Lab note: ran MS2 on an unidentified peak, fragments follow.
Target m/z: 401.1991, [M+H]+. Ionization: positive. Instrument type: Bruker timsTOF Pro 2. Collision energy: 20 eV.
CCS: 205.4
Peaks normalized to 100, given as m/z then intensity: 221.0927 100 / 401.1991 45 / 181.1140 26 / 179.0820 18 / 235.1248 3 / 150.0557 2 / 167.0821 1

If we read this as [M+H]+, the neutral should be 401.1991 - 1.0073 = 400.1918 Da.
Formula: C21H25FN4O3, +1.9 ppm, RDBE 11 (one of 97 candidates at 10 ppm).
Breaking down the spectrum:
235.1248 C13H16FN2O+, loss of C8H10N2O2
221.0927 C11H13N2O3+, loss of C10H13FN2
181.1140 C10H14FN2+, loss of C11H12N2O3
179.0820 C9H11N2O2+, loss of C12H15FN2O
Fragment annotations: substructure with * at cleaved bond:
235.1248 *CCC(=O)N1CCN(c2ccc(F)cc2)CC1
221.0927 *C(=O)CCNC(=O)c1coc(CC2CC2)n1
181.1140 *N1CCN(c2ccc(F)cc2)CC1
179.0820 *CNC(=O)c1coc(CC2CC2)n1
Verdict: O=C(NCCC(=O)N1CCN(c2ccc(F)cc2)CC1)c1coc(CC2CC2)n1 (formula C21H25FN4O3).
